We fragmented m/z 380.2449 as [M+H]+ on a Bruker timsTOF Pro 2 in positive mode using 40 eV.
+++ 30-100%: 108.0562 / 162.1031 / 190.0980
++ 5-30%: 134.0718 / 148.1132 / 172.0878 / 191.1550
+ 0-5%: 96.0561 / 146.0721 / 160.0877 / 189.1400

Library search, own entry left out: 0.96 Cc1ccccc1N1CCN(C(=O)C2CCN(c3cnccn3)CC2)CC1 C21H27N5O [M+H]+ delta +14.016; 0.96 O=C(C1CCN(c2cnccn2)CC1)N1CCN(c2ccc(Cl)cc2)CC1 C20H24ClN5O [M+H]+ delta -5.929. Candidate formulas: C22H29N5O (+1.1 ppm), C14H30F5N5O (+1.5 ppm), C19H30FN5O2 (-1.9 ppm), C18H37NO5S (-4.3 ppm), C16H31F2N5O3 (-4.9 ppm); 24 CHNOPSFCl formulas within 10 ppm. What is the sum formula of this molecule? C22H29N5O. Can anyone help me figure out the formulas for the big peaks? 190.0980 C10H12N3O+, 162.1031 C9H12N3+, 108.0562 C5H6N3+. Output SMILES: Cc1ccc(C)c(N2CCN(C(=O)C3CCN(c4cnccn4)CC3)CC2)c1.
